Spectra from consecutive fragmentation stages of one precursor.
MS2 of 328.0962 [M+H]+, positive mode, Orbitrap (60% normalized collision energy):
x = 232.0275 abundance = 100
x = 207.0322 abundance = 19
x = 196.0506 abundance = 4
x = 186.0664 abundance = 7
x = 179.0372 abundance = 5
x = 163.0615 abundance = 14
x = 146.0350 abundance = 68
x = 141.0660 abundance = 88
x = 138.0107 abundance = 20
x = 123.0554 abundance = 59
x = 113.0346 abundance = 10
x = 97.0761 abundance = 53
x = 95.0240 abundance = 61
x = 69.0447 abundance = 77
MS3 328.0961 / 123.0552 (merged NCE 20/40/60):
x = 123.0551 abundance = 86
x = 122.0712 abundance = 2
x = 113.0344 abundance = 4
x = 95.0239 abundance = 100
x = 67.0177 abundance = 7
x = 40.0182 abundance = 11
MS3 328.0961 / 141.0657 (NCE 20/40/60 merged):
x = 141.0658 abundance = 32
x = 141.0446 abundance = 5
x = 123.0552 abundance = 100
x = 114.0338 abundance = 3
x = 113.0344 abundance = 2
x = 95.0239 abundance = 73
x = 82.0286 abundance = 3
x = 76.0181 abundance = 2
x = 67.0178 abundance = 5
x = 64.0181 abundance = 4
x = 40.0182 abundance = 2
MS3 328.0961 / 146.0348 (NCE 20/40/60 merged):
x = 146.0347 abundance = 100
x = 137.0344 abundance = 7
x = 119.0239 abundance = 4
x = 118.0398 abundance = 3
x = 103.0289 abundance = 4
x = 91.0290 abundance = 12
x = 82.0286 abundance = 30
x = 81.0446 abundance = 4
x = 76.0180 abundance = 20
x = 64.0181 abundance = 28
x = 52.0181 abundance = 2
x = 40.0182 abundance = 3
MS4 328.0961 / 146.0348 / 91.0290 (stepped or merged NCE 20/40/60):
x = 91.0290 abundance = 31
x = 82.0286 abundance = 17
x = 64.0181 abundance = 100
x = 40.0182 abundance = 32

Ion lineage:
C16H15ClN5O+, minus C10H8ClN3 gives C6H7N2O+
Formula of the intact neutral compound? C16H14ClN5O
Output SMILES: CCn1ccc(C(=O)Nc2cnc(-c3cccc(Cl)c3)nc2)n1
